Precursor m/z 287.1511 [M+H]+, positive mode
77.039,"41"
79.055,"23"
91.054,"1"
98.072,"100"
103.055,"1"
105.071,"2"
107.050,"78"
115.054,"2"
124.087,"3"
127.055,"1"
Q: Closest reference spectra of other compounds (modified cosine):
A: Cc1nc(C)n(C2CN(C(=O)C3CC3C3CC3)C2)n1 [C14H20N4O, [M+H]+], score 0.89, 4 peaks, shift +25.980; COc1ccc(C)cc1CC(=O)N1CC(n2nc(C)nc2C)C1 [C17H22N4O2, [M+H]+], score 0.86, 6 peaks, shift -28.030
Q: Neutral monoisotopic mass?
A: 286.1430
Q: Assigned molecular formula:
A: C15H18N4O2
Q: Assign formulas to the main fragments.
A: 107.050 C7H7O+; 98.072 C4H8N3+; 77.039 C6H5+
Q: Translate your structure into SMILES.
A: Cc1nc(C)n(C2CN(C(=O)Cc3ccccc3O)C2)n1
Q: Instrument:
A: Bruker timsTOF Pro 2
Q: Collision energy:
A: 60 eV
Q: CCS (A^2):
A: 164.3
